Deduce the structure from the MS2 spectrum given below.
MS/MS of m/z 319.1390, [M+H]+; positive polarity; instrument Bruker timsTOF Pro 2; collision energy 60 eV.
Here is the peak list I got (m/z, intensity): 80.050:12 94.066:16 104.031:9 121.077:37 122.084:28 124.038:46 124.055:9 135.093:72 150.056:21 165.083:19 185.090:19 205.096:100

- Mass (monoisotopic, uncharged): 318.1304
- State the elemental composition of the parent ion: C13H18F3N4O2+
- Assign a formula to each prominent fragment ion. 205.096 C9H12F3N2+, 122.084 C7H10N2+
- Which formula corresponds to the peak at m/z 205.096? C9H12F3N2+
- Neutral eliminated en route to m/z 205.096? C4H6N2O2
- Which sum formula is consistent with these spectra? C13H17F3N4O2
- Degrees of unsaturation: 6
- Substructure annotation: methoxy; pyrazole; trifluoromethyl
- Structure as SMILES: COCc1noc(C(C)c2c(C)nn(CC(F)(F)F)c2C)n1
